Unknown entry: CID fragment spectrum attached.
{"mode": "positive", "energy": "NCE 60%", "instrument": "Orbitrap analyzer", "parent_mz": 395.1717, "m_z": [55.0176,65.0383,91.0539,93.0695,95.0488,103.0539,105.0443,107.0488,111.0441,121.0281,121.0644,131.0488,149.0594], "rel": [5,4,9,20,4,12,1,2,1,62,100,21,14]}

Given [M+H]+, one obtains M = 395.1717 - 1.0073 = 394.1644 Da.
We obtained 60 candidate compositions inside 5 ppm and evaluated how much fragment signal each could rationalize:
C21H22N4O4 +0.8 ppm, 100%
C14H22N10O2S -0.9 ppm, 100%
C11H20F2N10O4 +1.8 ppm, 100%
C18H23FN4O5 -2.1 ppm, 100%
C21H22N4O4 and C14H22N10O2S explain the fragments about equally well. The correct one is C21H22N4O4 (+0.8 ppm, RDBE 13).
Peak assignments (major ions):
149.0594 C9H9O2+, loss of C12H14N4O2
131.0488 C9H7O+, loss of C12H16N4O3
121.0644 C8H9O+, loss of C13H14N4O3
121.0281 C7H5O2+, loss of C14H18N4O2
93.0695 C7H9+, loss of C14H14N4O4
Suggested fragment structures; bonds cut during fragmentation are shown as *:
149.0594 *C(=O)c1ccccc1OCC
121.0644 *c1ccccc1OCC
121.0281 *Oc1ccccc1C(*)=O
Compound: 3-(1-(2-ethoxybenzoyl)piperidin-4-yl)pyrido[2,3-d]pyrimidine-2,4(1H,3H)-dione. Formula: C21H22N4O4. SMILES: n1cccc2c(=O)n(C3CCN(C(=O)c4ccccc4OCC)CC3)c(=O)[nH]c12.
